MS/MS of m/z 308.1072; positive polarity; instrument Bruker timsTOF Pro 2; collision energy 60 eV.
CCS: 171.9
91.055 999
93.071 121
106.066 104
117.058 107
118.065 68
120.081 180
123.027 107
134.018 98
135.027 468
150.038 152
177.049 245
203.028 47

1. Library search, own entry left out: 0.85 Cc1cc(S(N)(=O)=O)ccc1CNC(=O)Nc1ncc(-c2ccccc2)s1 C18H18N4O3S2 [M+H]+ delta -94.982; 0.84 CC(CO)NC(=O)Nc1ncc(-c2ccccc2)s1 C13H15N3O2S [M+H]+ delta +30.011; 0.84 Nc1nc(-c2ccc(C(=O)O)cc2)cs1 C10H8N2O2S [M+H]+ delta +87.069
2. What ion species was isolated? [M+H]+
3. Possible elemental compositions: C12H11F2N7O (+2.0 ppm), C14H17N3O3S (+2.8 ppm), C10H17N3O8 (-5.3 ppm), C13H20Cl2FN3 (-6.2 ppm), C16H18ClNO3 (+7.8 ppm); 47 CHNOPSFCl formulas within 10 ppm
4. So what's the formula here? C14H17N3O3S
5. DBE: 8
6. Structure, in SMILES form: CC(CO)(CO)NC(=O)Nc1ncc(-c2ccccc2)s1
7. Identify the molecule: 3-(1,3-dihydroxy-2-methylpropan-2-yl)-1-(5-phenyl-1,3-thiazol-2-yl)urea
